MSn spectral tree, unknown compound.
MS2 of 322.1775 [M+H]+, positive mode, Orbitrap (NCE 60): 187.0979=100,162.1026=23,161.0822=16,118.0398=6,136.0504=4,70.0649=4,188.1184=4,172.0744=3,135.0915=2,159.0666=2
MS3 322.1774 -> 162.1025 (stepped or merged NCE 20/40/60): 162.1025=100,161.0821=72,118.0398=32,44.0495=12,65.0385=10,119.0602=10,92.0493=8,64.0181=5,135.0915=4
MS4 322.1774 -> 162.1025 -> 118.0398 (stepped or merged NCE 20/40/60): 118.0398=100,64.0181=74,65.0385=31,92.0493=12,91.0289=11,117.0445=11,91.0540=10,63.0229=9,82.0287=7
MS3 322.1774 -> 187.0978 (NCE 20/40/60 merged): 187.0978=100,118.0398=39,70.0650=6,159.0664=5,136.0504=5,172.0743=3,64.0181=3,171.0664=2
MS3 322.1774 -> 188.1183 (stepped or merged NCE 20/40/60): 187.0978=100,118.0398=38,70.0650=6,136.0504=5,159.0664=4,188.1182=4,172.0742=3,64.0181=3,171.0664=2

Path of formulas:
C17H20N7+ -(C8H8N4)-> C9H12N3+ -(C3H8)-> C6H4N3+
C17H20N7+ -(C7H9N3)-> C10H11N4+
C17H20N7+ -(C6H6N4)-> C11H14N3+
Formula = C17H19N7
Smiles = c1nc2c(c(N3CCN(c4ncnc5[nH]ccc45)CC3)n1)CCC2
